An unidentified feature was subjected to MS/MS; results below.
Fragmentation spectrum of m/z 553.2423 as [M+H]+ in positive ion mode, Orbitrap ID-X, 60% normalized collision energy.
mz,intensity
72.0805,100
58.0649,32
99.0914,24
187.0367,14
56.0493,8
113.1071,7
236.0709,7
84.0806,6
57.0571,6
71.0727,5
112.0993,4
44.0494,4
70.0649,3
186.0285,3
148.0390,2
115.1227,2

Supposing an [M+H]+ ion, M works out to 553.2423 - 1.0073 = 552.2350 Da.
Got 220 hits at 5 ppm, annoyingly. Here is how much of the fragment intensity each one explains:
C21H33F4N8O3P +0.2 ppm, 100%
C22H33ClF4N8O2 -0.2 ppm, 100%
C25H37N4O8P +0.2 ppm, 100%
C30H31F3N4O3 +0.4 ppm, 100%
C28H28N10O3 +0.8 ppm, 100%
While C30H31F3N4O3 and C28H28N10O3 explain an equal share of the peaks, the assignment goes to C30H31F3N4O3 (+0.4 ppm, RDBE 16).
Main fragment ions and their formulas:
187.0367 C9H6F3O+, loss of C21H26N4O2
99.0914 C5H11N2+, loss of C25H21F3N2O3
72.0805 C4H10N+, loss of C26H22F3N3O3
58.0649 C3H8N+, loss of C27H24F3N3O3
56.0493 C3H6N+, loss of C27H26F3N3O3
The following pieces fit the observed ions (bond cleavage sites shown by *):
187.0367 *Cc1ccc(C(*)=O)cc1C(F)(F)F
Annotated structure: DDR1-IN-1 (C30H31F3N4O3), CCN1CCN(Cc2ccc(C(=O)Nc3ccc(C)c(Oc4ccc5c(c4)CC(=O)N5)c3)cc2C(F)(F)F)CC1
